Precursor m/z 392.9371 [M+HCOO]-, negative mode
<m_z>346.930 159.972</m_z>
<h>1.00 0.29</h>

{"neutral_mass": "347.9391", "formula": "C13H8Cl4N2O", "fragments": "159.972 C6H4Cl2N-", "class": "Benzenoids > Benzene and substituted derivatives > N-phenylureas", "name": "1,3-bis(3,5-dichlorophenyl)urea", "smiles": "c1(Cl)cc(Cl)cc(NC(=O)Nc2cc(Cl)cc(Cl)c2)c1", "instrument": "Orbitrap ID-X", "collision_energy": "NCE 15"}
